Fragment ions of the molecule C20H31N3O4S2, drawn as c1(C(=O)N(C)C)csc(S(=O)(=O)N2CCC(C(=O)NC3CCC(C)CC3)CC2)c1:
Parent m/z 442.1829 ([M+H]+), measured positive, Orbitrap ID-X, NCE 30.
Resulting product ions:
| Peak m/z | Rel. Int. | label |
| --- | --- | --- |
| 97.101 | 12 | C7H13+ |
| 112.112 | 27 | C7H14N+ |
| 114.127 | 34 | C7H16N+ |
| 156.047 | 4 | C7H10NOS+ |
| 191.048 | 29 | C6H11N2O3S+ |
| 217.994 | 5 | C7H8NO3S2+ |
| 235.053 | 4 |  |
| 247.021 | 12 | C8H11N2O3S2+ |
| 258.025 | 4 | C10H12NO3S2+ |
| 286.020 | 4 | C11H12NO4S2+ |
| 287.142 | 74 | C13H23N2O3S+ |
| 301.068 | 100 | C12H17N2O3S2+ |
| 328.078 | 39 | C13H18N3O3S2+ |
| 329.062 | 71 | C13H17N2O4S2+ |
| 346.089 | 28 | C13H20N3O4S2+ |
| 347.073 | 10 |  |
| 369.130 | 3 | C17H25N2O3S2+ |
| 397.127 | 5 |  |
| 442.182 | 74 | C20H32N3O4S2+ |
